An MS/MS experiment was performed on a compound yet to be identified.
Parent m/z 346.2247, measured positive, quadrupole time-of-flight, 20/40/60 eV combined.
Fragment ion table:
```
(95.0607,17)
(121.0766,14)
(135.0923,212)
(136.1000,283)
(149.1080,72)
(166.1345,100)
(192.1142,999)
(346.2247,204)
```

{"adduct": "[M+H]+", "neutral_mass": "345.2165", "precursor_ion": "C18H28N5O2+", "formula": "C18H27N5O2", "smiles": "Cc1cn2c(n1)C(CNC(=O)NC1CCN(C3CCC3)C1=O)CCC2", "name": "1-(1-cyclobutyl-2-oxopyrrolidin-3-yl)-3-({2-methyl-5H,6H,7H,8H-imidazo[1,2-a]pyridin-8-yl}methyl)urea"}
